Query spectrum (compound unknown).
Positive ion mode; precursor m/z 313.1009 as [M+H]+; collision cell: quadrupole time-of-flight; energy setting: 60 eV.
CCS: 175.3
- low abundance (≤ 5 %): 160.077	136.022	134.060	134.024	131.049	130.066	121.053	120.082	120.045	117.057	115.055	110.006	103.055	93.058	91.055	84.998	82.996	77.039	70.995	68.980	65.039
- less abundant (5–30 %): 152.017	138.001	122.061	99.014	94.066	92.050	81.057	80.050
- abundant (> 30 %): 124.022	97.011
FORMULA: C17H16N2O2S
SMILES: C#CCOc1ccc(N(C)C(=O)c2scnc2C2CC2)cc1
NAME: 4-cyclopropyl-N-methyl-N-[4-(prop-2-yn-1-yloxy)phenyl]-1,3-thiazole-5-carboxamide
